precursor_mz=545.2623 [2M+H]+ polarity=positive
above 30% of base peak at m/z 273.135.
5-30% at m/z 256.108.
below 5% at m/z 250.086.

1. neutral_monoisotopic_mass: 272.1273
2. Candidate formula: C14H16N4O2
3. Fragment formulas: 273.135 C14H17N4O2+; 256.108 C14H14N3O2+
4. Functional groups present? amide; benzene ring; pyrazole
5. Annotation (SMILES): CCc1[nH]ncc1NC(=O)c1cccc(C(N)=O)c1C
6. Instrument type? Bruker timsTOF Pro 2
7. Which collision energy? 20 eV
8. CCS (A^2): 235.3
